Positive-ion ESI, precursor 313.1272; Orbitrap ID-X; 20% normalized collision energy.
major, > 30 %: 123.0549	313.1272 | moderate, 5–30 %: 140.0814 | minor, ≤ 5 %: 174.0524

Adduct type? [M+H]+
Neutral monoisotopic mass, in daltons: 312.1198
Possible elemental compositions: C14H15F3N4O (+0.4 ppm), C9H21FN6OS2 (-1.0 ppm), C14H23F3S2 (+1.9 ppm), C13H22F2O4S (-2.4 ppm); 23 CHNOPSFCl formulas within 5 ppm
Formula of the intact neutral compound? C14H15F3N4O
Candidate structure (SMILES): Cc1c(C(=O)NC(C)c2ccc(C(F)(F)F)nc2)cnn1C
